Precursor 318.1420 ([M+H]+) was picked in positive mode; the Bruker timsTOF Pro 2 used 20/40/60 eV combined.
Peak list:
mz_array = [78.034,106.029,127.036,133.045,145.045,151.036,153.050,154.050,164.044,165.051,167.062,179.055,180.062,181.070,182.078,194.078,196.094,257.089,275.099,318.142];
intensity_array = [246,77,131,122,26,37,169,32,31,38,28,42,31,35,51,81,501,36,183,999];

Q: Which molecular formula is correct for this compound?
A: C17H17F2N3O
Q: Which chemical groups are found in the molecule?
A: amide, tertiary amine, benzene ring, pyridine, pyrrolidine, aryl fluoride
Q: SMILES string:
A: c1(F)cc(C2C(NC(=O)c3ccccn3)CCN2C)ccc1F
